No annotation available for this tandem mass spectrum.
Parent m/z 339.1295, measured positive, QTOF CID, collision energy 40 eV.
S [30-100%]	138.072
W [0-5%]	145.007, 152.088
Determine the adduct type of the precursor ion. [M+H]+
Elemental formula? C15H19FN4O2S
Suggested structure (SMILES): CC1CN(c2cccc(F)c2)CCN1S(=O)(=O)c1cnn(C)c1
What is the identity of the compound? 4-(3-fluorophenyl)-2-methyl-1-[(1-methyl-1H-pyrazol-4-yl)sulfonyl]piperazine
